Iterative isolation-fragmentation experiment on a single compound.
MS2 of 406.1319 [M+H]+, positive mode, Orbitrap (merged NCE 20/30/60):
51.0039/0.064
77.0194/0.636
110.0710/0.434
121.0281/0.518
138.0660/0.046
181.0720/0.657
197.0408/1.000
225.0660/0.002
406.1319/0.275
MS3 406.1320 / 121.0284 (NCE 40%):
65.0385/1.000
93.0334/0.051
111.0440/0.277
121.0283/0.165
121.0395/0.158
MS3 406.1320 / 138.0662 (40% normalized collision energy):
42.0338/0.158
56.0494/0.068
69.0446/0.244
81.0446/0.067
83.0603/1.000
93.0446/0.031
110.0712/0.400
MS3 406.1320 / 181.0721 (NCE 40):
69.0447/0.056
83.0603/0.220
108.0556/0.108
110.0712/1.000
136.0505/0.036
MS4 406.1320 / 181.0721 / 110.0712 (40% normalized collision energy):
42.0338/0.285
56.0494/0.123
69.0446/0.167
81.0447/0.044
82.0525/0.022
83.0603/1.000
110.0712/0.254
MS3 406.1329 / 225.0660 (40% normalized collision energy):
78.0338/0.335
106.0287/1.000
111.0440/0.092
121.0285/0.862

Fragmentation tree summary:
C18H18F2N5O4+, minus C11H13F2N5O2 gives C7H5O2+
C18H18F2N5O4+, minus C12H10F2N2O3 gives C6H8N3O+
C18H18F2N5O4+, minus C11H9F2NO2 gives C7H9N4O2+, minus C2HNO2 gives C5H8N3+
C18H18F2N5O4+, minus C5H9F2N3O2 gives C13H9N2O2+
Formula: C18H17F2N5O4
Smiles: Cn1ccnc1C1(CNC(=O)c2ccc(OC3CC3(F)F)cc2)NC(=O)NC1=O
